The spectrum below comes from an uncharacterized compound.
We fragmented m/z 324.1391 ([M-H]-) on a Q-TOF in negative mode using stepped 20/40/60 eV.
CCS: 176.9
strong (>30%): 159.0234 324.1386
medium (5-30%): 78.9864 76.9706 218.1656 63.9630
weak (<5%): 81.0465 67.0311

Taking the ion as [M-H]-, the neutral mass is 324.1391 + 1.0073 = 325.1464 Da.
Accurate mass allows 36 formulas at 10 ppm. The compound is C15H23N3O3S (+1.1 ppm, 6 rings plus double bonds).
MS2 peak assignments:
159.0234 C5H7N2O2S-, loss of C10H15NO
81.0465 C4H5N2-, loss of C11H17NO3S
78.9864 CH3O2S-, loss of C14H19N3O
76.9706 CHO2S-, loss of C14H21N3O
63.9630 O2S-, loss of C15H22N3O
The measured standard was N-(1-{bicyclo[2.2.1]heptan-2-yl}ethyl)-2-[(1-methyl-1H-imidazol-2-yl)sulfonyl]acetamide (C15H23N3O3S), SMILES CC(NC(=O)CS(=O)(=O)c1nccn1C)C1CC2CCC1C2.
